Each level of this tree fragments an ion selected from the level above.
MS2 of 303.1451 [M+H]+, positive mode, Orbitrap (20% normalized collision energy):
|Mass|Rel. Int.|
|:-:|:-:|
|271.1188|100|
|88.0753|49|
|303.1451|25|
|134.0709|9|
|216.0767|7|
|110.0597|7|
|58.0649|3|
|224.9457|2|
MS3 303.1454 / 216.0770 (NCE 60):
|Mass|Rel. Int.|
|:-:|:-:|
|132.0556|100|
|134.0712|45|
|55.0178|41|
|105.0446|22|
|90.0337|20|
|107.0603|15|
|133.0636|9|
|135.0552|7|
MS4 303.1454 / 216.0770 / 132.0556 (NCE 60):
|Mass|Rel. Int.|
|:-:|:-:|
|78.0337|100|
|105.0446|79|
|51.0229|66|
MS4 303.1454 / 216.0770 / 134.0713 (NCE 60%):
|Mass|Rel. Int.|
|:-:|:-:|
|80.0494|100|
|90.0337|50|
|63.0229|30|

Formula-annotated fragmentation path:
C15H19N4O3+, minus C4H9NO gives C11H10N3O2+, minus C4H4O2 gives C7H6N3+
C15H19N4O3+, minus C4H9NO gives C11H10N3O2+, minus C4H2O2 gives C7H8N3+
- Molecular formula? C15H18N4O3
- Output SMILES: C1(=O)CC(C(=O)Nc2ccc3[nH]ncc3c2)CN1CCOC
